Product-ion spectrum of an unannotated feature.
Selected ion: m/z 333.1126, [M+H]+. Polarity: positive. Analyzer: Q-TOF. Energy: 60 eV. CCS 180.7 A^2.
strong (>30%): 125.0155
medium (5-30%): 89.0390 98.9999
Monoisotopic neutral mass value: 332.1040. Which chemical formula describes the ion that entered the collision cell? C16H18ClN4O2+. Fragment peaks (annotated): 125.0155 C7H6Cl+; 89.0390 C7H5+. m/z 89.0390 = C7H5+. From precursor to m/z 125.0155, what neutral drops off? C9H12N4O2. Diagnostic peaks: 125.0155 = chlorobenzyl. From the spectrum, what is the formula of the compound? C16H17ClN4O2. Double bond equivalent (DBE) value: 10. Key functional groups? alcohol; benzene ring; pyrazole; pyrimidine; aryl chloride. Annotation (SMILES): CC(C)(O)Cn1cnc2c(cnn2Cc2ccc(Cl)cc2)c1=O.
